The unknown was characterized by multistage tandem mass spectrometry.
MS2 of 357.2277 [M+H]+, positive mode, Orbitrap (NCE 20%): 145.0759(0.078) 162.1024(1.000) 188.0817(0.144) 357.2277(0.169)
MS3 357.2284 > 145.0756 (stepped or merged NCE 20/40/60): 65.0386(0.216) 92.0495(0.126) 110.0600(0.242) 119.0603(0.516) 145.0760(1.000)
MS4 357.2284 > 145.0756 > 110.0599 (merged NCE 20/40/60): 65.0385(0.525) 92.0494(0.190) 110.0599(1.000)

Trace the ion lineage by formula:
C20H29N4O2+ -(C11H20N2O2)-> C9H9N2+
Question: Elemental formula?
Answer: C20H28N4O2
Question: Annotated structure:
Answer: Cc1ccc2nc(CNC(=O)NC3CCC4(CCOCC4)CC3)cn2c1
